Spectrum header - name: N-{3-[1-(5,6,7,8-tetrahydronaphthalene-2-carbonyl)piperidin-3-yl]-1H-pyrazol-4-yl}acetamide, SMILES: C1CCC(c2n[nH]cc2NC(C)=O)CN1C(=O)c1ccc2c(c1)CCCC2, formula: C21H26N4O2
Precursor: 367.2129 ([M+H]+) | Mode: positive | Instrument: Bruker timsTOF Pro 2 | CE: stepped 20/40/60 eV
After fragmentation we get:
Intense: 367.2136 159.0812
Moderate: 191.1298 131.0861 129.0703 116.0623 91.0543
Faint: 325.2021 115.0547
